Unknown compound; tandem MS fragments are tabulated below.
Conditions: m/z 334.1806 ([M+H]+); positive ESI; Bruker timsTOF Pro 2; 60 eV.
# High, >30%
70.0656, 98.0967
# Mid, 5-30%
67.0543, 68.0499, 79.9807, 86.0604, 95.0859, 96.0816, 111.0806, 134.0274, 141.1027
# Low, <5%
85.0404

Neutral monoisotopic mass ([M+H]+): 334.1806 - 1.0073 = 333.1733 Da
10 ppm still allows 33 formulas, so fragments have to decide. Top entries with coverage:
C14H25ClFN5O +0.5 ppm, 98%
C13H25FN5O2P +1.0 ppm, 100%
C14H27N3O4S +3.3 ppm, 100%
C17H21F2N5 -9.5 ppm, 97%
Coverage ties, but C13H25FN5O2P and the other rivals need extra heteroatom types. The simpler C14H27N3O4S is right (+3.3 ppm; RDBE 3).
Subformula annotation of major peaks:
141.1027 C7H13N2O+, loss of C7H15NO3S
98.0967 C6H12N+, loss of C8H16N2O4S
95.0859 C7H11+, loss of C7H17N3O4S
86.0604 C4H8NO+, loss of C10H20N2O3S
70.0656 C4H8N+, loss of C10H20N2O4S; pyrrolinium (proline/pyrrolidine immonium)
68.0499 C4H6N+, loss of C10H22N2O4S
67.0543 C5H7+, loss of C9H21N3O4S
The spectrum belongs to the C14H27N3O4S compound CCNS(=O)(=O)C1CCN(C(=O)NCCC2CCCCO2)C1.
